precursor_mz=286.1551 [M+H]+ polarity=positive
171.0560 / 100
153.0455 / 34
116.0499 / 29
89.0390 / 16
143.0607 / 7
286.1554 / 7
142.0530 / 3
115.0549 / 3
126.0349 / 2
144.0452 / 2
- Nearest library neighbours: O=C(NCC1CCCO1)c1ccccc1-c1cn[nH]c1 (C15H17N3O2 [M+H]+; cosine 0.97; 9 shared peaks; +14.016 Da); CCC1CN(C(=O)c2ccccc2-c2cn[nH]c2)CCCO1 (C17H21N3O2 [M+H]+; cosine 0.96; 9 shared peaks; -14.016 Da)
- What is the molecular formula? C16H19N3O2
- Parent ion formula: C16H20N3O2+
- Double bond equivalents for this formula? 9
- Any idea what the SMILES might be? CC1CN(C(=O)c2ccccc2-c2cn[nH]c2)CCCO1
- Compound: 2-methyl-4-[2-(1H-pyrazol-4-yl)benzoyl]-1,4-oxazepane
- MS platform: Bruker timsTOF Pro 2
- Energy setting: stepped 20/40/60 eV
- CCS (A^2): 163.6
